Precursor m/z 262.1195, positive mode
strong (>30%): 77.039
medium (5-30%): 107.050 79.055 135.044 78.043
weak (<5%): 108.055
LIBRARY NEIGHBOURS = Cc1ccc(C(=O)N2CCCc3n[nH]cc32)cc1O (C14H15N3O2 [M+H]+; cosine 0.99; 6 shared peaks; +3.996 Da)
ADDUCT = [M+H]+
NEUTRAL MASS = 261.1113
FORMULA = C13H15N3O3
FRAGMENTS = 135.044 C8H7O2+; 107.050 C7H7O+; 79.055 C6H7+; 77.039 C6H5+
DIAGNOSTIC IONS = 77.039 = phenyl
SMILES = c1(C(=O)N(C)Cc2noc(C)n2)cc(C)ccc1O
INSTRUMENT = Bruker timsTOF Pro 2
COLLISION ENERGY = 60 eV
